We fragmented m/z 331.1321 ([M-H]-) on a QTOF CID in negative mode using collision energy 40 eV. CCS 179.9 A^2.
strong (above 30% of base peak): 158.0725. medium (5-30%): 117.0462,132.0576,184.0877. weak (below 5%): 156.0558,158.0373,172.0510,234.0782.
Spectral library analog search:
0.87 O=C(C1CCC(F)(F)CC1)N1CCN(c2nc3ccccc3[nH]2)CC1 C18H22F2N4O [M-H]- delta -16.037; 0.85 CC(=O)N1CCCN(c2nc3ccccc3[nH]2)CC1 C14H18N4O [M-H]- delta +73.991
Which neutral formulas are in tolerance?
C15H25O6P (+1.5 ppm), C18H16N6O (+2.5 ppm), C14H24ClF3O3 (+8.3 ppm); 59 CHNOPSFCl formulas within 10 ppm
Deduce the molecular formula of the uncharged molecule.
C18H16N6O
Which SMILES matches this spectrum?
N#Cc1ccc(C(=O)N2CCN(c3nc4ccccc4[nH]3)CC2)nc1
Any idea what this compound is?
6-[4-(1H-1,3-benzodiazol-2-yl)piperazine-1-carbonyl]pyridine-3-carbonitrile
